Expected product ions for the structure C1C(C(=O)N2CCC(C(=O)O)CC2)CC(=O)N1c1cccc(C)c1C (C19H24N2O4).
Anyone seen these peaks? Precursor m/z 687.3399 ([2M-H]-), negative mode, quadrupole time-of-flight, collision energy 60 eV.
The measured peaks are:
128.072|30[C6H10NO2-] 152.108|10[C9H14NO-] 166.087|34[C9H12NO2-] 186.093|3[C12H12NO-] 299.177|3[C18H23N2O2-] 343.166|100[C19H23N2O4-]
Ion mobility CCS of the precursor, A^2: 266.6
